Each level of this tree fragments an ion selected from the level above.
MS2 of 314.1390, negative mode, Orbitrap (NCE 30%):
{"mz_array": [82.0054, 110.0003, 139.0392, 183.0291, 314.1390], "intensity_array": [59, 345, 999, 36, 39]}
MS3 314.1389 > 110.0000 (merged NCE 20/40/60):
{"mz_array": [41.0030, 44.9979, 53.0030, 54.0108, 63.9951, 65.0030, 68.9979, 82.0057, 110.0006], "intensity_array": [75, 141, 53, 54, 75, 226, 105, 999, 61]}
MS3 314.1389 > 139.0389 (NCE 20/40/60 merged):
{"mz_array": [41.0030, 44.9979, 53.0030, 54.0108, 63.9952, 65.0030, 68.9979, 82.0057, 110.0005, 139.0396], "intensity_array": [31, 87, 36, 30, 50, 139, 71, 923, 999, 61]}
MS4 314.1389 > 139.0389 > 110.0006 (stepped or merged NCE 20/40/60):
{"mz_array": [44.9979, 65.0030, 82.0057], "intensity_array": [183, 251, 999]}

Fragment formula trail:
C18H20NO4- -(C13H18NO)-> C5H2O3-
adduct: [M-H]-
formula: C18H21NO4
smiles: CCCCc1ccc(NC(=O)c2cc(=O)c(OCC)co2)cc1
name: N-(4-butylphenyl)-5-ethoxy-4-oxo-4H-pyran-2-carboxamide
